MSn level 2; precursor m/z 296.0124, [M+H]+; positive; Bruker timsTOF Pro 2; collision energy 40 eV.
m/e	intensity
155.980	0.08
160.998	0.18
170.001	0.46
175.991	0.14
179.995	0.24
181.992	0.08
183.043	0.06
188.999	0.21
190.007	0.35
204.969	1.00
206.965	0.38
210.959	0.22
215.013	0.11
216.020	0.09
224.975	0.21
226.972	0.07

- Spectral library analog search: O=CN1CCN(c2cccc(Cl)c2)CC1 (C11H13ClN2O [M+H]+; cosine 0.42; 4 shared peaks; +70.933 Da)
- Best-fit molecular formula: C11H9ClF3NOS
- Product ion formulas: 210.959 C7H3ClF3S+; 204.969 C8H4ClF2S+; 179.995 C7H4ClF3+
- Sum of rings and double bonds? 6
- Proposed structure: N#CCCCS(=O)c1ccc(Cl)c(C(F)(F)F)c1
